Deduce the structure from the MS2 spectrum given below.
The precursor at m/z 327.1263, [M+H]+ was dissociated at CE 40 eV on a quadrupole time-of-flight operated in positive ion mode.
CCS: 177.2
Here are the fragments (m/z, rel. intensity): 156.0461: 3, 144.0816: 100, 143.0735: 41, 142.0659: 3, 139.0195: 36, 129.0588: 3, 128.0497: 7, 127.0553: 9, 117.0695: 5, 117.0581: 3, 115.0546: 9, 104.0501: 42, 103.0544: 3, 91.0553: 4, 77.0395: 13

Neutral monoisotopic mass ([M+H]+): 327.1263 - 1.0073 = 326.1190 Da
54 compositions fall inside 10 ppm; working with C17H15FN4O2 (+3.4 ppm; RDBE 12).
Breaking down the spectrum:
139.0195 C7H4FO2+, loss of C10H12N4
128.0497 C9H6N+, loss of C8H10FN3O2
The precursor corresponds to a C17H15FN4O2 species with structure c1ccccc1-n1cc(C(C)NC(=O)c2ccc(O)cc2F)nn1.
